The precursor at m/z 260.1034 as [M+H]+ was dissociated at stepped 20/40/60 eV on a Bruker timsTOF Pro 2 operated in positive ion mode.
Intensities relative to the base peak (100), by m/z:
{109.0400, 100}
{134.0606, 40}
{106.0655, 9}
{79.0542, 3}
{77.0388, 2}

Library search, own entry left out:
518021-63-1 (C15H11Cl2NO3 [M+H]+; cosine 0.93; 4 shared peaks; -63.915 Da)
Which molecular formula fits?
C13H13N3O3
Characteristic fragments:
77.0388 = phenyl
What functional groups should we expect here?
carboxylic acid; amide; benzene ring; pyrazole
Structure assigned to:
2-methyl-4-(5-methyl-1H-pyrazole-3-amido)benzoic acid
Assigned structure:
Cc1cc(C(=O)Nc2ccc(C(=O)O)c(C)c2)n[nH]1
